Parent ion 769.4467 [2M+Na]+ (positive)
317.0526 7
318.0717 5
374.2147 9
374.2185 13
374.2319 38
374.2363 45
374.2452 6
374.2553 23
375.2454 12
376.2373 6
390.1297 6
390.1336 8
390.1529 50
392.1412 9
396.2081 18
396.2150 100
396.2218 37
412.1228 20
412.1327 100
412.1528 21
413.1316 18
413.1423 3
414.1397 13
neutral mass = 373.2278
formula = C20H28FN5O
instrument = Bruker timsTOF Pro 2
collision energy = 20 eV
ccs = 259.4
